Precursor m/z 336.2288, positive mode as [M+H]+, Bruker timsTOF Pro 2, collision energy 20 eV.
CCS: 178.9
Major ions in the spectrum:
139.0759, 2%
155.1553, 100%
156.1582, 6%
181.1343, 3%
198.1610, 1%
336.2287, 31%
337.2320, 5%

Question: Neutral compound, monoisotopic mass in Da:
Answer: 335.2209
Question: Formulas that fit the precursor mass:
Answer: C11H29N9OS (-0.2 ppm), C18H29N3O3 (+1.9 ppm), C16H31F2N3S (+2.5 ppm), C16H26FN7 (-5.5 ppm), C14H25N9O (+9.9 ppm); 16 CHNOPSFCl formulas within 10 ppm
Question: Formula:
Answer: C18H29N3O3
Question: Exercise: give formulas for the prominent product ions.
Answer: 181.1343 C10H17N2O+; 155.1553 C9H19N2+
Question: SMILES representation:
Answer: COCCC(NC(=O)N1CCCC12CCN(C)CC2)c1ccco1
